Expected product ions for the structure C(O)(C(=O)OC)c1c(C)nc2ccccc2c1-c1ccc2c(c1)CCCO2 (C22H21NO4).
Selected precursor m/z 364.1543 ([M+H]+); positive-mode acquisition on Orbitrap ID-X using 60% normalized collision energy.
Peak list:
304.1337 -- 100 (C20H18NO2+); 276.1022 -- 35 (C18H14NO2+); 222.0917 -- 19; 287.1308 -- 12 (C20H17NO+)
259.0992 -- 10 (C18H13NO+); 248.1070 -- 8 (C17H14NO+); 286.1236 -- 5 (C20H16NO+); 231.1043 -- 5 (C17H13N+)
